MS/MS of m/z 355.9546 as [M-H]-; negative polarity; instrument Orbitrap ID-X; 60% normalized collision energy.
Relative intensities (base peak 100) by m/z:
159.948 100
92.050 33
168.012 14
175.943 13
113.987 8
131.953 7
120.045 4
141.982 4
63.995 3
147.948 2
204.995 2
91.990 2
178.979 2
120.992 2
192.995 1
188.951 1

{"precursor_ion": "C14H8Cl2NO4S-", "fragments": "168.012 C7H6NO2S-, 120.045 C7H6NO-, 92.050 C6H6N-", "formula": "C14H9Cl2NO4S", "smiles": "O=C(c1cc(Cl)c(O)c(Cl)c1)N1CS(=O)(=O)c2ccccc21", "name": "Dotinurad"}
